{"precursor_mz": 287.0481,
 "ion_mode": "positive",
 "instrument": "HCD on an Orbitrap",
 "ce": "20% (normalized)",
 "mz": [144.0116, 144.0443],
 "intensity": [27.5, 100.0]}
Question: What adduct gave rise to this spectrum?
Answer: [M+H]+
Question: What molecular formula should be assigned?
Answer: C14H10N2O3S
Question: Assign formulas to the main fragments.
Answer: 144.0443 C9H6NO+; 144.0116 C5H6NO2S+
